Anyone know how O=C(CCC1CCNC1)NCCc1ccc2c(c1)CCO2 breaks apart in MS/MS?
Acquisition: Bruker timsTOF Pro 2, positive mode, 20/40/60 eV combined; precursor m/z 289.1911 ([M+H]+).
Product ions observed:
high [30-100%]: 289.192, 82.065, 126.092, 147.081. mid [5-30%]: 91.054, 164.108, 119.086, 128.062, 107.049, 80.049. low [0-5%]: 132.058, 67.042, 127.055, 117.070, 108.081.
Collision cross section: 162.8
